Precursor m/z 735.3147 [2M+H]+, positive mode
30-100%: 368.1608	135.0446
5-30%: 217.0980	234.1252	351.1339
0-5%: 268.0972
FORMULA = C20H21N3O4
RDBE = 12
SMILES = Cc1ccc(O)c(C(=O)NCc2ccc(C(=O)N3CCNC(=O)C3)cc2)c1
INSTRUMENT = Bruker timsTOF Pro 2
COLLISION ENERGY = 20/40/60 eV combined
CCS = 247.0
